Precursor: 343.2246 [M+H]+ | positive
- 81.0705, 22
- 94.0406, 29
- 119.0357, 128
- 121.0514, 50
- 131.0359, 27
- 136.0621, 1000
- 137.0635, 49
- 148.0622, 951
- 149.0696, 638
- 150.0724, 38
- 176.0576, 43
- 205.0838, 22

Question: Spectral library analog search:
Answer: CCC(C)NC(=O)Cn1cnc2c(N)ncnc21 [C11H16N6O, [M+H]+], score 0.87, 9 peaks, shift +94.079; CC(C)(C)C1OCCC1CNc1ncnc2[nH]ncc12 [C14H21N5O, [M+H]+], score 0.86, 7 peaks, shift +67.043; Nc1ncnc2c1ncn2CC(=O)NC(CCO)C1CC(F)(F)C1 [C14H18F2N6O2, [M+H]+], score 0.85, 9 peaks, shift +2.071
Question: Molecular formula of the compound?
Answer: C18H26N6O
Question: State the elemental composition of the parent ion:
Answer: C18H27N6O+
Question: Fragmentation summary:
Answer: 148.0622 C6H6N5+, 136.0621 C5H6N5+, 119.0357 C5H3N4+
Question: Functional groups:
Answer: amide, imidazole, pyrimidine
Question: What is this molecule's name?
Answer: 2-(6-amino-9H-purin-9-yl)-N-{2-[(1S,2S,5S)-6,6-dimethylbicyclo[3.1.1]heptan-2-yl]ethyl}acetamide
Question: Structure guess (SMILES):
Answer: N(CCC1CCC2CC1C2(C)C)C(=O)Cn1cnc2c(N)ncnc21
Question: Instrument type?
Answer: Bruker timsTOF Pro 2
Question: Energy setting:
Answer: 60 eV
Question: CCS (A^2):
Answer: 198.3
